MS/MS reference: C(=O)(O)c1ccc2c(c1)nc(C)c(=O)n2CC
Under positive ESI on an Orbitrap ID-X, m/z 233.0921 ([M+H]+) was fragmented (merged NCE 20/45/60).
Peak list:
intense (above 30% of base peak)	177.066 [C9H9N2O2+] / 192.077 / 205.061 [C10H9N2O3+] / 233.092 [C12H13N2O3+]
moderate (5-30%)	92.049 / 119.060 / 131.060 [C8H7N2+] / 133.076 [C8H9N2+] / 159.055 [C9H7N2O+] / 163.050 [C8H7N2O2+] / 174.066
faint (below 5%)	65.038 / 187.050 [C10H7N2O2+] / 205.097 [C11H13N2O2+]
